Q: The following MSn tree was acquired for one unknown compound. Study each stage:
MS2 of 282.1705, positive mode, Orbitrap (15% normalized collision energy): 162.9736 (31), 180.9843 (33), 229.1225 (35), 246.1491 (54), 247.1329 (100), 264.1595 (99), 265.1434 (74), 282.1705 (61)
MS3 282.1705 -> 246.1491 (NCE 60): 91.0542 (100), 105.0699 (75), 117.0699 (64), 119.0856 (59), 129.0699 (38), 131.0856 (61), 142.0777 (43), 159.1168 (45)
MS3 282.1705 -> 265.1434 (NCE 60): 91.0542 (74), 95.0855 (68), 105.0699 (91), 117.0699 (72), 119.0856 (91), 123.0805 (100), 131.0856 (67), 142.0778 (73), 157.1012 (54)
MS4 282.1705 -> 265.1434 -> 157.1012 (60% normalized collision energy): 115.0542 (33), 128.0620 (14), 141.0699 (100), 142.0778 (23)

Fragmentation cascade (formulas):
C15H24NO4+ -(H4O2)-> C15H20NO2+
C15H24NO4+ -(H3N)-> C15H21O4+ -(C3H8O4)-> C12H13+
- Which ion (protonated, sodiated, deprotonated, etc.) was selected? [M+H]+
- Determine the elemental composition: C15H23NO4
- Superclass/class: Fatty acids and conjugates
- Annotated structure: CC1CC(=CCC(CC(N)=O)CC(=O)O)C(=O)C(C)C1
- Putative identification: Secocycloheximide A
